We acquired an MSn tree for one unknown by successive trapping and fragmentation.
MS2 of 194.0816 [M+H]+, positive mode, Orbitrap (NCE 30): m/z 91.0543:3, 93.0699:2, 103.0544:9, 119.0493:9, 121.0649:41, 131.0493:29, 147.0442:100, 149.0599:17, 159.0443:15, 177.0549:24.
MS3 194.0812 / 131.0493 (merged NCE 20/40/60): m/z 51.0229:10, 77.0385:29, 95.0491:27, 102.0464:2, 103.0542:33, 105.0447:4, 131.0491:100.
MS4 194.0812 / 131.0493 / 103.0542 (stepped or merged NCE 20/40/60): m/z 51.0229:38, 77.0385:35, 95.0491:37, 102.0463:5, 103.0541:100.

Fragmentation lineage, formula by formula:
C10H12NO3+, minus CH5NO2 gives C9H7O+, minus CO gives C8H7+
Q: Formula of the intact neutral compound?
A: C10H11NO3
Q: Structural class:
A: Organic acids and derivatives / Carboxylic acids and derivatives
Q: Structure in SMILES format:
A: NC1(C(=O)O)CCOc2ccccc21
